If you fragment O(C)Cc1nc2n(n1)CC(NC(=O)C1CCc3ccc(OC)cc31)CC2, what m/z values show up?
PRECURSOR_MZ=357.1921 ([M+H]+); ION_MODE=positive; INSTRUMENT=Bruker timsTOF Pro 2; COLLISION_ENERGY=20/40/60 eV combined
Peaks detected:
Big peaks, >30%: m/z 325.167, 357.193, 134.072, 297.172
Mid-size peaks, 5-30%: m/z 145.066, 136.088, 147.081, 179.094, 173.061, 280.146, 154.098
Small peaks, <5%: m/z 159.081, 91.055, 117.071, 307.156, 151.098
